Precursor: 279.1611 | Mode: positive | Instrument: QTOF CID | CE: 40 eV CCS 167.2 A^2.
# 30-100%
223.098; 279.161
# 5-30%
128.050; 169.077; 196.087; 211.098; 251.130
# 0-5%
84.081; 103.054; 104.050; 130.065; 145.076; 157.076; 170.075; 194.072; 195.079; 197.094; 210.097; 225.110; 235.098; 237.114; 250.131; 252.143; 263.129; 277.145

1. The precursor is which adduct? [M+H]+
2. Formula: C17H18N4
3. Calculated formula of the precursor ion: C17H19N4+
4. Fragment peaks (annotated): 251.130 C15H15N4+, 223.098 C13H11N4+, 211.098 C12H11N4+, 196.087 C12H10N3+, 195.079 C12H9N3+
5. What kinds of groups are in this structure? benzene ring; pyrrolidine; pyrazole; pyrimidine
6. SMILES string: CC1CCN(c2cc(-c3ccccc3)nc3ccnn23)C1
